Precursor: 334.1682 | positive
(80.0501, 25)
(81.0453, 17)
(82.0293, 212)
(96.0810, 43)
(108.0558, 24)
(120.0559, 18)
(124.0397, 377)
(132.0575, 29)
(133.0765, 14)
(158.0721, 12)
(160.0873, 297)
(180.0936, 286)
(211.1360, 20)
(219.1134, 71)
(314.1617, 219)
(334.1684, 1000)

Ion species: [M+H]+. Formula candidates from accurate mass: C10H26Cl2FN7 (-0.5 ppm), C16H20FN5O2 (+2.5 ppm), C12H25F2NO7 (+3.0 ppm), C19H19N5O (+5.9 ppm), C9H25FN5O5P (+9.6 ppm); 38 CHNOPSFCl formulas within 10 ppm. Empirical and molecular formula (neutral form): C16H20FN5O2. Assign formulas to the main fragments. 180.0936 C9H11FN3+; 160.0873 C9H10N3+; 124.0397 C6H6NO2+. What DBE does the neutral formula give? 9. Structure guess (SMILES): c1(N2CC(F)CC2CN(C)C(=O)c2c(C)noc2C)cccnn1. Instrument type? Bruker timsTOF Pro 2. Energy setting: stepped 20/40/60 eV. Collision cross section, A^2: 176.6.
